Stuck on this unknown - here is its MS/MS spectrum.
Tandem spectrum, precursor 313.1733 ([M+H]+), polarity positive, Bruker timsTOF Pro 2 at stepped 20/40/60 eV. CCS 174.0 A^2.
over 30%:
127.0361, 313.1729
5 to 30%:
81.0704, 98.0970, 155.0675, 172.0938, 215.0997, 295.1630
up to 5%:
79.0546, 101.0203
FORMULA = C16H22F2N2O2
SMILES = c1(F)ccc(C(C)CNC(=O)NC2CCC(O)CC2)cc1F
